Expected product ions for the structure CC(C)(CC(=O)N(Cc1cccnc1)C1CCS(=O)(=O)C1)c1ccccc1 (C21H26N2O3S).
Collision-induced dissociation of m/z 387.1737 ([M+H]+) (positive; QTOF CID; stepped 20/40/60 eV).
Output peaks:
387.1744 100.0, 227.0853 30.8, 203.1183 3.1, 161.1047 2.1, 119.0860 58.4, 106.0656 2.7, 94.0655 5.6, 92.0505 22.4, 91.0547 36.8
